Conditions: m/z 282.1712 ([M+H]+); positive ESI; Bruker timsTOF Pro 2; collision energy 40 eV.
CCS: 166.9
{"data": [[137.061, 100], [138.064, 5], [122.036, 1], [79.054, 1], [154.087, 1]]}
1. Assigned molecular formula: C15H23NO4
2. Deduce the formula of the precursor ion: C15H24NO4+
3. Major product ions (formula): 137.061 C8H9O2+
4. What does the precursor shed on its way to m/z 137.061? C7H15NO2
5. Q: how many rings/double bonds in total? 5
6. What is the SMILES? CCc1cc(C)c(C(=O)NCC(CC)(CC)C(=O)O)o1
